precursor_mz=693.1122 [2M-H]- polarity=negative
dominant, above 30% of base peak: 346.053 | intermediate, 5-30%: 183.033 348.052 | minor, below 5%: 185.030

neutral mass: 347.0608
formula: C15H14ClN5OS
fragments: 346.053 C15H13ClN5OS-, 183.033 C8H8ClN2O-
smiles: CNC(=O)c1ccc(NCc2nc(-c3cccs3)n[nH]2)cc1Cl
instrument: Bruker timsTOF Pro 2
collision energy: stepped 20/40/60 eV
ccs: 250.2
